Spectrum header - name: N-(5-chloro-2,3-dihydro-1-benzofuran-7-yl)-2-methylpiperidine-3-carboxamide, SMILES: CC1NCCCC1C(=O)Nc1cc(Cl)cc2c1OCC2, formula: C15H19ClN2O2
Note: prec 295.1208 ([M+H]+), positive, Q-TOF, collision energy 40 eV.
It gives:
82.066:10 98.097:100 125.016:12 126.092:27 135.069:16 161.047:13 168.022:11 170.035:28 196.017:57 252.079:30
CCS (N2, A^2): 175.4
